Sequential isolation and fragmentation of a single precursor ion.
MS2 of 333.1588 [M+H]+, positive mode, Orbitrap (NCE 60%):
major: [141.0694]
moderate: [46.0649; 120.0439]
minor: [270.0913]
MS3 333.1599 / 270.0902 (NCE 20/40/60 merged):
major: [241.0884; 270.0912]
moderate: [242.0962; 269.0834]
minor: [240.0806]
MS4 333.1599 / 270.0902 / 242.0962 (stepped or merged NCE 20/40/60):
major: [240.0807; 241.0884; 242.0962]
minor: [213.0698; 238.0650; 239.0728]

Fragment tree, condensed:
C21H21N2O2+, minus C2H9NO gives C19H12NO+, minus CO gives C18H12N+
{"formula": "C21H20N2O2", "smiles": "CN(C)C(=O)c1ccccc1NC(=O)Cc1cccc2ccccc12", "name": "N,N-dimethyl-2-[(1-naphthylacetyl)amino]benzamide"}
